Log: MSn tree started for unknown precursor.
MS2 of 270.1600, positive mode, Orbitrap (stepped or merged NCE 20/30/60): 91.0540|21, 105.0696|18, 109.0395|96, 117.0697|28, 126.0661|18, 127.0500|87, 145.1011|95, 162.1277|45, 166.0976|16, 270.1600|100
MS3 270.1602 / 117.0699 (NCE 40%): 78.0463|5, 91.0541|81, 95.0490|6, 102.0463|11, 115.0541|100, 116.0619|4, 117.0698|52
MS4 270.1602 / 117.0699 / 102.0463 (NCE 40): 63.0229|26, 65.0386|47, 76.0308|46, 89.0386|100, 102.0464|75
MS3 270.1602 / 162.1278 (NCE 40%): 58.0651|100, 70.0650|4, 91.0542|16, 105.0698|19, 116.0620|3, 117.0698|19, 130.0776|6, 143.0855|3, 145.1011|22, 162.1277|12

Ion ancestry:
C16H20N3O+, minus C7H11N3O gives C9H9+, minus CH3 gives C8H6+
C16H20N3O+, minus C5H4N2O gives C11H16N+
adduct: [M+H]+
formula: C16H19N3O
smiles: CCC1Cc2ccccc2CN1C(=O)c1cc(C)[nH]n1
